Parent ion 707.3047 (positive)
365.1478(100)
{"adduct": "[2M+Na]+", "formula": "C19H22N2O4", "fragments": "365.1478 C19H22N2NaO4+", "instrument": "Bruker timsTOF Pro 2", "collision_energy": "20 eV", "ccs": "272.9"}
